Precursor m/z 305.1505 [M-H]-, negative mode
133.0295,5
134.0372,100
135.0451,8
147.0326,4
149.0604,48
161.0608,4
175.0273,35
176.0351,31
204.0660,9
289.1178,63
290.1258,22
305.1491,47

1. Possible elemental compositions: C16H22N2O4 (-0.6 ppm), C10H23N6O3P (+2.8 ppm), C9H22N8O2S (-2.8 ppm), C17H23FN2S (+3.8 ppm), C9H19FN8O3 (+4.4 ppm); 12 CHNOPSFCl formulas within 5 ppm
2. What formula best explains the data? C16H22N2O4
3. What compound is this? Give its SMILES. COc1cc(C=CC(=O)NCCCCNC(C)=O)ccc1O
4. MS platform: Orbitrap ID-X, MSn scans merged into one pseudo-MS2
5. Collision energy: merged NCE 20/30/40/60
